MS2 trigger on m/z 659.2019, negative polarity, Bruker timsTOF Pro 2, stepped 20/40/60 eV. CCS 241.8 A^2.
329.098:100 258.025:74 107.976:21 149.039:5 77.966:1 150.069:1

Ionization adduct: [2M-H]-. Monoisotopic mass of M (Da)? 330.1050. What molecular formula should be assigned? C14H19FN2O4S. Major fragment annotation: 258.025 C10H9FNO4S-; 149.039 C4H9N2O2S-. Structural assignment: O=C(O)C(CNS(=O)(=O)N1CCCC1)Cc1cccc(F)c1.
